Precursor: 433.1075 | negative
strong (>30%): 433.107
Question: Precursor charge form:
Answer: [M-H]-
Question: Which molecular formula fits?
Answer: C22H24Cl2N2O3
Question: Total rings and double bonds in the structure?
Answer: 11
Question: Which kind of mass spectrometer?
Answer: Orbitrap ID-X
Question: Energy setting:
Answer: NCE 20
